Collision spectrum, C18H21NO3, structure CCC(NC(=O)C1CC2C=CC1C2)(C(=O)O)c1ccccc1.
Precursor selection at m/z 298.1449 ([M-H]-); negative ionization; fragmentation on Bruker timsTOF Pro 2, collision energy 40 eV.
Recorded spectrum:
188.1076,1000 C12H14NO-;159.0684,177 C10H9NO-;176.1084,113 C11H14NO-;254.1547,77 C17H20NO-;91.0542,72 C7H7-;160.0763,35 C10H10NO-;211.1139,26 C15H15O-;119.0502,25 C8H7O-
Ion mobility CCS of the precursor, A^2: 249.5
